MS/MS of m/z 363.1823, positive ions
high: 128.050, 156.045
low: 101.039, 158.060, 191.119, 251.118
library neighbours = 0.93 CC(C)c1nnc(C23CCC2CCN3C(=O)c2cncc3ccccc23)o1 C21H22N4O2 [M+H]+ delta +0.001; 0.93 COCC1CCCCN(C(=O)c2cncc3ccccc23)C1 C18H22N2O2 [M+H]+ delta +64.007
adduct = [M+H]+
candidate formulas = C13H24ClFN8O (+1.3 ppm), C21H22N4O2 (+2.1 ppm), C26H22N2 (-9.0 ppm); 67 CHNOPSFCl formulas within 10 ppm
formula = C21H22N4O2
fragments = 156.045 C10H6NO+; 128.050 C9H6N+
groups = amide, benzene ring, pyridine, pyrrolidine
smiles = CC(C)c1nnc(C23CCC2CCN3C(=O)c2cnc3ccccc3c2)o1
instrument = Bruker timsTOF Pro 2
collision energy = 40 eV
ccs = 184.6
